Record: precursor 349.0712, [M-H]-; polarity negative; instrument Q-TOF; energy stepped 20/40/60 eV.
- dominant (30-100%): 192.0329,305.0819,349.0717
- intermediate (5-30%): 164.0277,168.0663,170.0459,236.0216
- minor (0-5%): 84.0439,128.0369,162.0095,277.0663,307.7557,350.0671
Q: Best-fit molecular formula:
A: C15H15ClN4O4
Q: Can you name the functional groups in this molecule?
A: carboxylic acid, amide, benzene ring, morpholine, aryl chloride
Q: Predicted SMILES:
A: C(=O)(O)C1COCCN1C(=O)c1nnn(-c2ccccc2Cl)c1C
